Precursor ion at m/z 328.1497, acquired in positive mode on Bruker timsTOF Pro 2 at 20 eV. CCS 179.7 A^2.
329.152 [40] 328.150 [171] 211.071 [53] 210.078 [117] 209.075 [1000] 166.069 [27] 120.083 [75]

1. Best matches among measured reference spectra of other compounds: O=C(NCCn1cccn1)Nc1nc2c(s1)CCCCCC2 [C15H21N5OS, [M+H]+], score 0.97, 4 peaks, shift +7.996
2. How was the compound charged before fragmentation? [M+H]+
3. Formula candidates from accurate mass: C13H16F3N7 (+1.5 ppm), C15H22FN3O2S (+2.3 ppm), C10H23ClFN7S (+4.9 ppm); 40 CHNOPSFCl formulas within 10 ppm
4. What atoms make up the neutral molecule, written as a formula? C15H22FN3O2S
5. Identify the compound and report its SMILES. O=C(NCCc1nc2c(s1)CCCC2)N1CCC(F)(CO)C1
